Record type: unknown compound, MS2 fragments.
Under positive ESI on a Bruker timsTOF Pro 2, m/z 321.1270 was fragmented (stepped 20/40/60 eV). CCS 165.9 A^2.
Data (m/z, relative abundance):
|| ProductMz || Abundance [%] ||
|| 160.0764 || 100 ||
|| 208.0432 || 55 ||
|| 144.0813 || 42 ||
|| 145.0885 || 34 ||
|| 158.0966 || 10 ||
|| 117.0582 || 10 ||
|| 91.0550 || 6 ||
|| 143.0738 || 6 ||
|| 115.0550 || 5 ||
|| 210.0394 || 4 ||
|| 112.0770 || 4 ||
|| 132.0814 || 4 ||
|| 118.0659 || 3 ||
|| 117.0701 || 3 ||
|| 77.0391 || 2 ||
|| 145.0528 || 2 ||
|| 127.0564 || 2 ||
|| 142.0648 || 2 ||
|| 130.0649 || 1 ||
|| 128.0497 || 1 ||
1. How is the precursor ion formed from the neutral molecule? [M+H]+
2. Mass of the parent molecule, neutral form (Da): 320.1195
3. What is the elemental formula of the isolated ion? C16H21N2O3S+
4. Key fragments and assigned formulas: 208.0432 C10H10NO2S+, 145.0885 C10H11N+, 144.0813 C10H10N+
5. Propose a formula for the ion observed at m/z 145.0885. C10H11N+
6. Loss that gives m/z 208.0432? C6H11NO
7. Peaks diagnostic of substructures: 77.0391 = phenyl
8. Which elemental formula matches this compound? C16H20N2O3S
9. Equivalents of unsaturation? 8
10. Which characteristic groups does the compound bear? sulfonamide; benzene ring; indole; morpholine
11. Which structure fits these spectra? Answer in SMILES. Cc1c(S(=O)(=O)N2CCOCC23CC3)c2ccccc2n1C
12. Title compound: 1,2-dimethyl-3-{7-oxa-4-azaspiro[2.5]octane-4-sulfonyl}-1H-indole
